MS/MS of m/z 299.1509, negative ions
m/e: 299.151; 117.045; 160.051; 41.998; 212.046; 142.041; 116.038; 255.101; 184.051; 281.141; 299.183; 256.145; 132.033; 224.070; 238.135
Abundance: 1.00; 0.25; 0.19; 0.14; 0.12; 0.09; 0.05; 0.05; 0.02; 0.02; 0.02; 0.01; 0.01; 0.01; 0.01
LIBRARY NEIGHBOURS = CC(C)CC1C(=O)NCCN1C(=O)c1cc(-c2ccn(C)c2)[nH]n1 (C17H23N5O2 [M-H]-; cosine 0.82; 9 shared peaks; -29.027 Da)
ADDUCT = [M-H]-
NEUTRAL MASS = 300.1586
FORMULA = C16H20N4O2
FRAGMENTS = 160.051 C8H6N3O-; 117.045 C7H5N2-; 41.998 CNO-
DIAGNOSTIC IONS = 41.998 = cyanate
GROUPS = amide, lactam, pyridine, piperazine
SMILES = CC(C)CC1C(=O)NCCN1C(=O)c1cc2cnccc2[nH]1
INSTRUMENT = Orbitrap ID-X
COLLISION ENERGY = stepped or merged NCE 20/45/60
